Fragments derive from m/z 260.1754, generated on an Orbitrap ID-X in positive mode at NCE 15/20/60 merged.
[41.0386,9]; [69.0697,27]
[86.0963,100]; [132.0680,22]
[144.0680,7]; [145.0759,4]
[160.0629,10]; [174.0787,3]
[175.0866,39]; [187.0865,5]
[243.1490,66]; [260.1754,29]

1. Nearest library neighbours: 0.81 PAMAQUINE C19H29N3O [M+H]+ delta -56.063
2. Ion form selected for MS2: [M+H]+
3. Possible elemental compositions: C15H21N3O (-1.3 ppm), C10H21F4N3 (+3.7 ppm), C8H18FN9 (+4.6 ppm)
4. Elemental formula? C15H21N3O
5. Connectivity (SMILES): COc1cc(NC(C)CCCN)c2ncccc2c1
6. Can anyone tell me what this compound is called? Primaquine
